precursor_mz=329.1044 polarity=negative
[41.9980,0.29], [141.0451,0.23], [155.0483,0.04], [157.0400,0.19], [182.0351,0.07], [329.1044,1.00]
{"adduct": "[M-H]-", "formula": "C19H14N4O2", "fragments": "182.0351 C10H4N3O-; 155.0483 C9H5N3-", "rdbe": "15", "smiles": "c1(CC)nc2cc(-c3noc(-c4cccc5[nH]ccc45)n3)ccc2o1", "name": "2-ethyl-5-[5-(1H-indol-4-yl)-1,2,4-oxadiazol-3-yl]-1,3-benzoxazole", "instrument": "Orbitrap ID-X", "collision_energy": "merged NCE 20/45/60"}
